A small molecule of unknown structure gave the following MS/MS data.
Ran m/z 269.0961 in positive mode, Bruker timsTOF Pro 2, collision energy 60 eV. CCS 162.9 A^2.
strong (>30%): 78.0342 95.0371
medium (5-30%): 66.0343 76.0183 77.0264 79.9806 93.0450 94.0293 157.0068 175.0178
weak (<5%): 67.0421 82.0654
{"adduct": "[M+H]+", "formula": "C12H16N2O3S", "groups": "sulfonamide, pyridine", "smiles": "C1=CCC(NS(=O)(=O)c2ccc(OCC)nc2)C1"}
